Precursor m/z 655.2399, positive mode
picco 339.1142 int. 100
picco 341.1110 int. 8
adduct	[2M+Na]+
neutral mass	316.1245
formula	C17H20N2O2S
instrument	Bruker timsTOF Pro 2
collision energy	40 eV
ccs	245.2
